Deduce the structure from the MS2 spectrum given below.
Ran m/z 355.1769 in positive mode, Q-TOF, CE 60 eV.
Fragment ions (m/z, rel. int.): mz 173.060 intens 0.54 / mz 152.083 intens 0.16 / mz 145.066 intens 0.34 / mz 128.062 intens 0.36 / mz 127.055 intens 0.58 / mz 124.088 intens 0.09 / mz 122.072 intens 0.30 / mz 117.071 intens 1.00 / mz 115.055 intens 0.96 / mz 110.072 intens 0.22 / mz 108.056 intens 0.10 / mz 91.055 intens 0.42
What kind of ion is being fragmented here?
[M+H]+
Write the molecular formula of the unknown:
C19H22N4O3
Identify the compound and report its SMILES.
c1cccc2c(CC)c(C(=O)N(C)CC3OCCC3c3ncn[nH]3)oc12
